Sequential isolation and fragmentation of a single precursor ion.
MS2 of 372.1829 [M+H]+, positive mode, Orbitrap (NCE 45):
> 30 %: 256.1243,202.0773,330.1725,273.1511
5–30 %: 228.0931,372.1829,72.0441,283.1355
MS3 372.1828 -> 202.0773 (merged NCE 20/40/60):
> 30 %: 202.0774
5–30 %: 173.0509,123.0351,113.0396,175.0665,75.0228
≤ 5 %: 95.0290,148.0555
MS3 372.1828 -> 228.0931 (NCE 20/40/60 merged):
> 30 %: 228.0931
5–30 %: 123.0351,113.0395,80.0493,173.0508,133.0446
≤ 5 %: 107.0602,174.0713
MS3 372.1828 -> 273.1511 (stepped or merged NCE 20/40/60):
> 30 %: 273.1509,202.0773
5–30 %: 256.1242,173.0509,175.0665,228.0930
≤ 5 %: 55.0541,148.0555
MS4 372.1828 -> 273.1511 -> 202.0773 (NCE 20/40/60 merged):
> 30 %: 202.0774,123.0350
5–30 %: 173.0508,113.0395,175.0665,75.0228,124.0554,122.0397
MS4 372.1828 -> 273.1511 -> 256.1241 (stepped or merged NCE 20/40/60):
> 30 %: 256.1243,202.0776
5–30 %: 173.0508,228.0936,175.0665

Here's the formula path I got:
C19H23FN5O2+ -(C8H14N2O2)-> C11H9FN3+
C19H23FN5O2+ -(C6H12N2O2)-> C13H11FN3+
C19H23FN5O2+ -(C4H5NO2)-> C15H18FN4+ -(C4H9N)-> C11H9FN3+
C19H23FN5O2+ -(C4H5NO2)-> C15H18FN4+ -(H3N)-> C15H15FN3+
1. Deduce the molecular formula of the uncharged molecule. C19H22FN5O2
2. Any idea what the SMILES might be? CC(=O)NCC(=O)NC1CCN(c2ccc(-c3cccc(F)c3)nn2)CC1
